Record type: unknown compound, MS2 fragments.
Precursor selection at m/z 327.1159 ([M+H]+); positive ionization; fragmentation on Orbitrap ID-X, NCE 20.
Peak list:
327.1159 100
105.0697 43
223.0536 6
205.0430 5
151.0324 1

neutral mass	326.1089
precursor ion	C18H19N2O2S+
fragments	223.0536 C10H11N2O2S+, 205.0430 C10H9N2OS+, 105.0697 C8H9+
formula	C18H18N2O2S
rdbe	11
groups	carboxylic acid; thioether; benzene ring; imidazole
smiles	O=C(O)CCn1c(SCCc2ccccc2)nc2ccccc21
